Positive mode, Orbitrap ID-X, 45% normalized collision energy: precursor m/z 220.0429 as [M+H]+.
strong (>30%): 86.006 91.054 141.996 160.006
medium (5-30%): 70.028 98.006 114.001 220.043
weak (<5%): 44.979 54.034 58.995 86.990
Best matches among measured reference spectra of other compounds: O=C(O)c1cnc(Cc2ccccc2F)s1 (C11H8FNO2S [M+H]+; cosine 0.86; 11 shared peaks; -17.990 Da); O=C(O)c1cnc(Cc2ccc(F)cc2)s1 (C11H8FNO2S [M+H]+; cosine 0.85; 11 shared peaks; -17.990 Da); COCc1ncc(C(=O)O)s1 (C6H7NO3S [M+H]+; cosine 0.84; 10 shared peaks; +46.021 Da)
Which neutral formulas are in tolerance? C9H3F2N5 (-0.1 ppm), C11H9NO2S (+1.0 ppm), C8H10FNO3S (-4.2 ppm), C6H10ClN5S (+4.9 ppm); 6 CHNOPSFCl formulas within 5 ppm
Which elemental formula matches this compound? C11H9NO2S
Fragment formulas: 141.996 C5H4NO2S+, 91.054 C7H7+, 86.006 C3H4NS+
Give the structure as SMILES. c1ccccc1Cc1ncc(C(=O)O)s1
Putative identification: 2-benzyl-1,3-thiazole-5-carboxylic acid
